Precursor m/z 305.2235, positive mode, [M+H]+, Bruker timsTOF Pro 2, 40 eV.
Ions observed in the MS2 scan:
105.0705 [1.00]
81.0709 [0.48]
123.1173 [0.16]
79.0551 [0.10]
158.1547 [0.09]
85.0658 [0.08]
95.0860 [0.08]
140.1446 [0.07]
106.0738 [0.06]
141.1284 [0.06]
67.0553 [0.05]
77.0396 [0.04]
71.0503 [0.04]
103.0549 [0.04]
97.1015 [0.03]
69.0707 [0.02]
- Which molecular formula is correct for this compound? C18H28N2O2
- Structure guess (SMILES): Cc1ccccc1CNC(=O)NCC1CCCOC1C(C)C
